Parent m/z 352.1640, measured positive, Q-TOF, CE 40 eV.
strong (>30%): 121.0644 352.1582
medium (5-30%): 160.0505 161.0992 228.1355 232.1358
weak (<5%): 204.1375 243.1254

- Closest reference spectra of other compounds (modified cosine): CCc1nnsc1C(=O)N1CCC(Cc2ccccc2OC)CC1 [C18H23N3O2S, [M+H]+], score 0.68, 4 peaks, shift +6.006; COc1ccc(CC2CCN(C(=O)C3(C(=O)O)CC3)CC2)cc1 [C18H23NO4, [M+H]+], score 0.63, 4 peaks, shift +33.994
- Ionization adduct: [M+Na]+
- Monoisotopic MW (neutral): 329.1739
- Which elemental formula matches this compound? C18H23N3O3
- Structure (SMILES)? COc1ccc(C2CCCCCN2C(=O)Nc2cc(C)on2)cc1
